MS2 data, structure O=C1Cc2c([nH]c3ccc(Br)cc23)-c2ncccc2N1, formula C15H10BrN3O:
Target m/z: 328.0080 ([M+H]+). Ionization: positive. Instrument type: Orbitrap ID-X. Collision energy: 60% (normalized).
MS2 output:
220.0873=1.00
221.0951=0.17
248.0823=0.14
249.0900=0.03
300.0134=0.02
